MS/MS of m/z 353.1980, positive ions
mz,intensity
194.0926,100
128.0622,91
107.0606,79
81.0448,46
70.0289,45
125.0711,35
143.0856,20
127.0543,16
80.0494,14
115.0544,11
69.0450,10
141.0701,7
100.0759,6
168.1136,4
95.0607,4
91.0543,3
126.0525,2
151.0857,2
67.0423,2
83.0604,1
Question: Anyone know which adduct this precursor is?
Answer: [M+H]+
Question: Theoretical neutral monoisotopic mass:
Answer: 352.1899
Question: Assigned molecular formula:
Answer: C20H24N4O2
Question: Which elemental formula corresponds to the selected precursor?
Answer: C20H25N4O2+
Question: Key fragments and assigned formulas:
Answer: 194.0926 C9H12N3O2+, 143.0856 C11H11+, 128.0622 C10H8+, 127.0543 C10H7+, 125.0711 C6H9N2O+, 107.0606 C6H7N2+, 81.0448 C4H5N2+, 70.0289 C3H4NO+
Question: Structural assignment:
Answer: O=C(NC1C2CCc3ccccc3C21)N1CCOC(Cn2cccn2)C1
Question: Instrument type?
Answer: Bruker timsTOF Pro 2
Question: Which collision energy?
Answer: 60 eV
Question: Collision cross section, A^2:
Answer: 187.2
